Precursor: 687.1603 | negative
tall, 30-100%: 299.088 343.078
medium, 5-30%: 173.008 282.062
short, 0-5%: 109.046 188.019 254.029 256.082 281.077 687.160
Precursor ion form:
[2M-H]-
Neutral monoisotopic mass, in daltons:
344.0842
Molecular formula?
C14H17FN2O5S
Ring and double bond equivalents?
7
Best-matching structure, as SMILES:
S(=O)(=O)(NCC1(CC(N)=O)CC1)c1cc(C)c(F)c(C(=O)O)c1
Which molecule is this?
5-({[1-(carbamoylmethyl)cyclopropyl]methyl}sulfamoyl)-2-fluoro-3-methylbenzoic acid
MS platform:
Bruker timsTOF Pro 2
CE:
20/40/60 eV combined
CCS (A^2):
237.6
